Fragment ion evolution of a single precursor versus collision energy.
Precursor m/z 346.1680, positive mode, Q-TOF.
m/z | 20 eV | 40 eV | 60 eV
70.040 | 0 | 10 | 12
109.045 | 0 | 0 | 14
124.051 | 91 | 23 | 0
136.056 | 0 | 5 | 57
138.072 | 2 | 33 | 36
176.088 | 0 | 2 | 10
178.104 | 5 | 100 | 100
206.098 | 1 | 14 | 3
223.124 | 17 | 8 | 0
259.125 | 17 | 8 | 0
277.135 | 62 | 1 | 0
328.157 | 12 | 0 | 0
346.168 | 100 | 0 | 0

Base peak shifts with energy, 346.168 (C17H21FN5O2+) first, then 178.104 (C11H13FN+) at the top of the ramp.
Identify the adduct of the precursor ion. [M+H]+. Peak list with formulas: 328.157 C17H19FN5O+; 277.135 C15H18FN2O2+; 259.125 C15H16FN2O+; 223.124 C12H16FN2O+; 206.098 C12H13FNO+; 178.104 C11H13FN+; 138.072 C8H9FN+; 136.056 C8H7FN+. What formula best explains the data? C17H20FN5O2. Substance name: N-[1-(2-fluoro-5-methylphenyl)-2-oxopiperidin-3-yl]-3-(1H-1,2,4-triazol-1-yl)propanamide. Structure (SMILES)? Cc1ccc(F)c(N2CCCC(NC(=O)CCn3cncn3)C2=O)c1.
